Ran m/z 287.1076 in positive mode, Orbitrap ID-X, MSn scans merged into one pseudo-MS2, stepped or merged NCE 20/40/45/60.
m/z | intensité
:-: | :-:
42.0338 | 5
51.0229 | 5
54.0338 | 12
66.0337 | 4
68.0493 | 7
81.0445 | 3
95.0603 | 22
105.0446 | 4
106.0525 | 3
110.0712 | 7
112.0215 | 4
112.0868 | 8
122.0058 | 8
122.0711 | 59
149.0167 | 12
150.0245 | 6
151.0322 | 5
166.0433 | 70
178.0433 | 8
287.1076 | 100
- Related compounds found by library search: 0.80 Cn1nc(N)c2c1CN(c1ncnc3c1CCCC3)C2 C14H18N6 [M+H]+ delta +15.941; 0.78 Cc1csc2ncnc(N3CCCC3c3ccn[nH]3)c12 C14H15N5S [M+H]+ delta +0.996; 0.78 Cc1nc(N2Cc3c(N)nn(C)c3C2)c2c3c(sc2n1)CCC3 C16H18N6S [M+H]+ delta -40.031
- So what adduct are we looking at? [M+H]+
- What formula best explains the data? C13H14N6S
- Deduced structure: Cc1csc2ncnc(N3Cc4c(N)nn(C)c4C3)c12
